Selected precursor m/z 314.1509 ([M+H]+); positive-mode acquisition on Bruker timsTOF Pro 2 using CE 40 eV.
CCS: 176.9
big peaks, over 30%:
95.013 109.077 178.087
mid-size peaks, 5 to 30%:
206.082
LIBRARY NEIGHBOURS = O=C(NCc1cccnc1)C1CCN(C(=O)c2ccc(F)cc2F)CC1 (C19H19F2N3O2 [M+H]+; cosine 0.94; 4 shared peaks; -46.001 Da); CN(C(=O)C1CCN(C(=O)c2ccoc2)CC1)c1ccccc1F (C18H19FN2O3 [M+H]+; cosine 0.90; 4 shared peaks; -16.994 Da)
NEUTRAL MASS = 313.1426
CANDIDATE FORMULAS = C12H22F3N3OS (+0.2 ppm), C17H19N3O3 (+3.1 ppm), C9H24ClN7OS (-4.9 ppm), C12H20ClN7O (+5.9 ppm); 34 CHNOPSFCl formulas within 10 ppm
FORMULA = C17H19N3O3
NAME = 1-(furan-2-carbonyl)-N-(2-methylpyridin-4-yl)piperidine-2-carboxamide
SMILES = Cc1cc(NC(=O)C2CCCCN2C(=O)c2ccco2)ccn1
